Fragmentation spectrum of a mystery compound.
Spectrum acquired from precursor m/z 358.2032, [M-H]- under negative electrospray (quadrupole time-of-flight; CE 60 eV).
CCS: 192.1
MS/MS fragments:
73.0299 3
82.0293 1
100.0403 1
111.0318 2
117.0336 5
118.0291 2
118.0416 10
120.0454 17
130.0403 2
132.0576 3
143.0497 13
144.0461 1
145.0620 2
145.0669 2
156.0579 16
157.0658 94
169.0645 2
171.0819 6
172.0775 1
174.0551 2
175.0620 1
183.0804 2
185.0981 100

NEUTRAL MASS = 359.2097
FRAGMENTS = 185.0981 C13H13O-; 157.0658 C11H9O-; 156.0579 C11H8O-; 143.0497 C10H7O-; 120.0454 C7H6NO-
FORMULA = C21H29NO4
SMILES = O=C(NCC1(O)CCOC1C)C1(c2ccc(OC)cc2)CC2(CCC2)C1
NAME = N-[(3-hydroxy-2-methyloxolan-3-yl)methyl]-2-(4-methoxyphenyl)spiro[3.3]heptane-2-carboxamide
